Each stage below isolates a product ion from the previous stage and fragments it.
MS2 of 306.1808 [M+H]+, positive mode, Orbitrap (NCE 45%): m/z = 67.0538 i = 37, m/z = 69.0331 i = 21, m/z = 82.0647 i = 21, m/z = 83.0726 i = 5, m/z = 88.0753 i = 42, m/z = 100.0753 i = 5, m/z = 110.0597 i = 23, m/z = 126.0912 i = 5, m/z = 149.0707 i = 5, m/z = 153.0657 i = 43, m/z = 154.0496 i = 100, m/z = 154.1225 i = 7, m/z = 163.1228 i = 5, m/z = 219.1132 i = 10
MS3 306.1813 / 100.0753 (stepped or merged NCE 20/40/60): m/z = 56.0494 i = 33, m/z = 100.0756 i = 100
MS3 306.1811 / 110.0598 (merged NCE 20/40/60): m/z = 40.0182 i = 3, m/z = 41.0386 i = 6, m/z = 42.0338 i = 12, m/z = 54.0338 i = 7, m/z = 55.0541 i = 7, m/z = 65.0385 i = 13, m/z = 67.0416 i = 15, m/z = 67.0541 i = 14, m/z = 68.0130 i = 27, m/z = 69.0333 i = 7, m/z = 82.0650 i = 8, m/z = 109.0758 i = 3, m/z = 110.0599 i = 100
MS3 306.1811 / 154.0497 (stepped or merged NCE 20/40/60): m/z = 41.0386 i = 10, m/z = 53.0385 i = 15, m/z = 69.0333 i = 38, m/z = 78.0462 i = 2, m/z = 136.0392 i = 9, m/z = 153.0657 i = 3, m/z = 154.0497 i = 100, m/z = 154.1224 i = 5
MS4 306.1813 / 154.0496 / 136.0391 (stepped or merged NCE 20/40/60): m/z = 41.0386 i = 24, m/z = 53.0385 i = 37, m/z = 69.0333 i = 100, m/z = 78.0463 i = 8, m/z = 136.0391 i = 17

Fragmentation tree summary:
C16H24N3O3+, minus C11H14N2O2 gives C5H10NO+
C16H24N3O3+, minus C10H16N2O2 gives C6H8NO+
formula	C16H23N3O3
smiles	O=C(NCC1(N2CCOCC2)CCC1)c1cc(C2CC2)on1
